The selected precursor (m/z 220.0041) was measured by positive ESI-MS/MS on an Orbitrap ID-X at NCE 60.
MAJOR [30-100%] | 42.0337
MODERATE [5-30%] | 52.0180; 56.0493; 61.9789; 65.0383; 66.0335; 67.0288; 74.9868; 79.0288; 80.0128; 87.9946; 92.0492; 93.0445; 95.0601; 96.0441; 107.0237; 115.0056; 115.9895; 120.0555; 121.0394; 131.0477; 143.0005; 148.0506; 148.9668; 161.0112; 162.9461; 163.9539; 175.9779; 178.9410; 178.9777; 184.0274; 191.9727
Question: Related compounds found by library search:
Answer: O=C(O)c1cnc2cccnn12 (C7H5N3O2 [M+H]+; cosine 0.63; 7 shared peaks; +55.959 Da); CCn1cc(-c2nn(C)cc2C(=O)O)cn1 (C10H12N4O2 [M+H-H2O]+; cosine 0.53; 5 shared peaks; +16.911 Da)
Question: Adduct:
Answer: [M+H]+
Question: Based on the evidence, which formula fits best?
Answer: C7H7Cl2N3O
Question: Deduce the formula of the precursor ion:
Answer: C7H8Cl2N3O+
Question: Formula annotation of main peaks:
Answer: 184.0274 C7H7ClN3O+; 178.9777 C5H5Cl2N2O+; 175.9779 C5H4Cl2N3+; 56.0493 C3H6N+; 42.0337 C2H4N+
Question: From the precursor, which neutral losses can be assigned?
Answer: ClH (hydrogen chloride) to 184.0274
Question: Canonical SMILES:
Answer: n1nc(Cl)c2c(c1Cl)OCCN2C
Question: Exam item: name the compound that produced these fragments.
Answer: 5,8-DICHLORO-3,4-DIHYDRO-4-METHYL-2H-PYRIDAZINO[4,5-B][1,4]OXAZINE
